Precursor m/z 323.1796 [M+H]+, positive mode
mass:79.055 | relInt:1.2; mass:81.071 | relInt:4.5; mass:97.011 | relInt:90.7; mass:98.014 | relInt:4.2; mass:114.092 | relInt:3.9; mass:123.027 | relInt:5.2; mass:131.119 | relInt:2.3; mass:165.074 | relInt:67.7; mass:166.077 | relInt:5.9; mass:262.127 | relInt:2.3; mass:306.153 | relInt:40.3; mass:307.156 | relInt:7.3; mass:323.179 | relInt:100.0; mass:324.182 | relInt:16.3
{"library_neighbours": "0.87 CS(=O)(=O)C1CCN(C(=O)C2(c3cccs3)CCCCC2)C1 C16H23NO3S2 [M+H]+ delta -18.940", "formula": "C17H26N2O2S", "smiles": "NCC1CN(C(=O)C2(c3cccs3)CCCCC2)CCCO1", "instrument": "Bruker timsTOF Pro 2", "collision_energy": "20/40/60 eV combined", "ccs": "171.4"}
